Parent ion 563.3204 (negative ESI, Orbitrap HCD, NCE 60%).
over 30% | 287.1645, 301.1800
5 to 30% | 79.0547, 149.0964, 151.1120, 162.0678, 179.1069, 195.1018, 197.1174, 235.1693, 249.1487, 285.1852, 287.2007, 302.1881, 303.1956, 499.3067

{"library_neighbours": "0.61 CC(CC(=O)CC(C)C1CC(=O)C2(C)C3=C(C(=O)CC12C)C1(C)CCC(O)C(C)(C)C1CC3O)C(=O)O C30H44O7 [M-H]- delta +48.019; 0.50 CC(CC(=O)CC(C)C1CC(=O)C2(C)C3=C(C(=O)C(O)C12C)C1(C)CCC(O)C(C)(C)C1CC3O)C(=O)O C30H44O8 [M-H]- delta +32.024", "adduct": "[M+HCOO]-", "neutral_mass": "518.3244", "formula": "C30H46O7", "np_class": "Terpenoids / Triterpenoids / Lanostane, Tirucallane and Euphane triterpenoids", "groups": "carboxylic acid, ketone, alcohol, steroid-type tetracycle", "name": "Ganoderic Acid C2", "smiles": "CC(CC(=O)CC(C)C1CC(O)C2(C)C3=C(C(=O)CC12C)C1(C)CCC(O)C(C)(C)C1CC3O)C(=O)O", "main_family": "Ganodermataceae"}
